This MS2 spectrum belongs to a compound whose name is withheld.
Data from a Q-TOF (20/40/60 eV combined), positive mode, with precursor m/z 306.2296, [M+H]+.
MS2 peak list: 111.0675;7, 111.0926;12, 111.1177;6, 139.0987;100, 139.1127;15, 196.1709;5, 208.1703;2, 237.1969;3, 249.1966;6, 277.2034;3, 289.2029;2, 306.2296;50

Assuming [M+H]+, what neutral mass results? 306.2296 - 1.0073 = 305.2223 Da.
Entry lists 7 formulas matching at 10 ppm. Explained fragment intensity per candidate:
C13H28FN5O2 -1.2 ppm, 32%
C16H27N5O +2.5 ppm, 100%
C14H32N3O2P -2.9 ppm, 97%
Highest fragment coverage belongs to C16H27N5O, which deviates by +2.5 ppm and has RDBE 6.
The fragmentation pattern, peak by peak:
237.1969 C14H25N2O+, loss of C2H3N3
196.1709 C12H22NO+, loss of C4H6N4
139.1127 C9H15O+, loss of C7H13N5
139.0987 C6H11N4+, loss of C10H17NO
111.1177 C8H15+, loss of C8H13N5O
111.0926 C6H11N2+, loss of C10H17N3O
111.0675 C4H7N4+, loss of C12H21NO
The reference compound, NCC(C(=O)N1CCCn2nncc2C1)C1CCCCCC1, has the formula C16H27N5O.
